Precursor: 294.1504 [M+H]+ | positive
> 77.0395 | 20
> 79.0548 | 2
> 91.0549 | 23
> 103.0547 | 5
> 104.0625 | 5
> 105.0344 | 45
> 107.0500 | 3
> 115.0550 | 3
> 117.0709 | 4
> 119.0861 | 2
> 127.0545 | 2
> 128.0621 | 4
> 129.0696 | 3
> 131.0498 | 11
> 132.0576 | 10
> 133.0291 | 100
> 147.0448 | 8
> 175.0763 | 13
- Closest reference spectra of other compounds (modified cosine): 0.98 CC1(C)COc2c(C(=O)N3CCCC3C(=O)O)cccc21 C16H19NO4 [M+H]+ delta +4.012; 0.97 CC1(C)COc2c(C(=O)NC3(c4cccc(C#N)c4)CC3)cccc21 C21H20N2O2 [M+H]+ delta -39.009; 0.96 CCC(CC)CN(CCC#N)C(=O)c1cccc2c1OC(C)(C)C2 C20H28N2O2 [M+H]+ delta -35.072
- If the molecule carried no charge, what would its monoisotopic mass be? 293.1427
- Formulas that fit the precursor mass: C16H20FNO3 (+1.4 ppm), C12H19N7S (+2.9 ppm), C11H21ClFN5O (+4.3 ppm); 18 CHNOPSFCl formulas within 10 ppm
- What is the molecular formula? C16H20FNO3
- Formula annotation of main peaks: 131.0498 C6H8FO2+; 104.0625 C8H8+; 103.0547 C8H7+; 91.0549 C4H8FO+; 77.0395 C3H6FO+
- Substructures: amide, alcohol, benzene ring, pyrrolidine
- Please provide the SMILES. CC1(C)COc2c(C(=O)N3CCC(F)(CO)C3)cccc21
- MS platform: Bruker timsTOF Pro 2
- Which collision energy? 60 eV
- Collision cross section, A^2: 168.4
